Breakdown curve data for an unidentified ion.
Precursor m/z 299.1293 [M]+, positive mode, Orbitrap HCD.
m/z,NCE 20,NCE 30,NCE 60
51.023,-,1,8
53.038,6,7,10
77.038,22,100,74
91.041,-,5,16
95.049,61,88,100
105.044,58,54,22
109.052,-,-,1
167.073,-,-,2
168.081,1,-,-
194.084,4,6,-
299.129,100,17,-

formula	C19H15N4+
class	Tetrazoles
smiles	c1ccc(-c2nn(-c3ccccc3)[n+](-c3ccccc3)n2)cc1
name	Triphenyltetrazolium
